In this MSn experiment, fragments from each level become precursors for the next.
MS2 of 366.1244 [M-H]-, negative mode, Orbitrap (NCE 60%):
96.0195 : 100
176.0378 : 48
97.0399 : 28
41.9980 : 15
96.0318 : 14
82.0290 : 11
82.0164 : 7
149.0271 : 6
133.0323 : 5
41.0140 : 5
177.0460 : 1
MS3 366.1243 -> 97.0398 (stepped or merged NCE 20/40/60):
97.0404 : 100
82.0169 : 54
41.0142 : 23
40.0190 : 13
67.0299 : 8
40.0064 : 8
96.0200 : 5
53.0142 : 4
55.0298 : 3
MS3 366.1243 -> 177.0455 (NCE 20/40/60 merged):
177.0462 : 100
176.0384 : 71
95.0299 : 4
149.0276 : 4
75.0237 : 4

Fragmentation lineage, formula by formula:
C20H17FN3O3- -(C16H12FNO2)-> C4H5N2O-
C20H17FN3O3- -(C8H12FNO3)-> C12H5N2-
{"formula": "C20H18FN3O3", "smiles": "Cc1cc(NC(=O)C(Cc2ccccc2)NC(=O)c2cccc(F)c2)no1"}
